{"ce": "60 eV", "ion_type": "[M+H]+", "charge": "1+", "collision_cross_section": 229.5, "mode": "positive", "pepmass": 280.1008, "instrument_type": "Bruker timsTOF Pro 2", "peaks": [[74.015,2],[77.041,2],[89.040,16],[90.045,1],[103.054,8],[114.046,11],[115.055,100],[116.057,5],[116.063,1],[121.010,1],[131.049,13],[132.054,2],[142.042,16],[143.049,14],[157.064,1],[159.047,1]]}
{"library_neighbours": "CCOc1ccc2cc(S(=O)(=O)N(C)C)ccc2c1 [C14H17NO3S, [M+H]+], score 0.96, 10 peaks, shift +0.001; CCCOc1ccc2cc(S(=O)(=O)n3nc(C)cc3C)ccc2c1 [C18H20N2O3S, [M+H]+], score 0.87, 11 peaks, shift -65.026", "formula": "C14H17NO3S", "fragments": "143.049 C10H7O+, 142.042 C10H6O+, 115.055 C9H7+", "groups": "sulfonamide; benzene ring", "smiles": "CCCOc1ccc2cc(S(=O)(=O)NC)ccc2c1", "name": "N-methyl-6-propoxynaphthalene-2-sulfonamide"}
